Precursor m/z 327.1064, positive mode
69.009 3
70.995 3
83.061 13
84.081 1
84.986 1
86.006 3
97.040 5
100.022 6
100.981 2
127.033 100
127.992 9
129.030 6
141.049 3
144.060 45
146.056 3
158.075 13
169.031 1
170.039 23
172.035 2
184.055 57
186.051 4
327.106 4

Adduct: [M+H]+
Formula: C12H18N6OS2
Smiles: CNc1nc(CNC(=O)Nc2nnc(C(C)(C)C)s2)cs1
Instrument: Bruker timsTOF Pro 2
Collision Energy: stepped 20/40/60 eV
Ccs: 179.9
